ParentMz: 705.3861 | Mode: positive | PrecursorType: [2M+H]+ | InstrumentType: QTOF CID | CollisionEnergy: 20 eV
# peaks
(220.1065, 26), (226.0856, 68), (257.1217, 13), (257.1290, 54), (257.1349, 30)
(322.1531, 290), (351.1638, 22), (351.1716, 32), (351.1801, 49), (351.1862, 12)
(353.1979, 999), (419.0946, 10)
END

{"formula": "C20H24N4O2", "rdbe": "11", "groups": "amide; lactam; benzene ring; pyrazole", "smiles": "Cc1c(C2C(C(=O)N3CCCc4ccccc43)CC(=O)N2C)cnn1C", "name": "(4S,5S)-5-(1,5-dimethyl-1H-pyrazol-4-yl)-1-methyl-4-(1,2,3,4-tetrahydroquinoline-1-carbonyl)pyrrolidin-2-one"}
